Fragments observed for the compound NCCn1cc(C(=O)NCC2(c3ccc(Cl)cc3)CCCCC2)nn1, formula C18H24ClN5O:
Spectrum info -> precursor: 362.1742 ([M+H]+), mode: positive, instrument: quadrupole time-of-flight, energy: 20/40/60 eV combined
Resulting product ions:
111.056[100%]
125.016[95%]
362.174[26%]
207.094[11%]
83.061[10%]
139.031[10%]
224.120[10%]
156.089[7%]
89.039[5%]
334.168[4%]
319.133[3%]
223.064[3%]
178.043[3%]
Collision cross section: 187.9
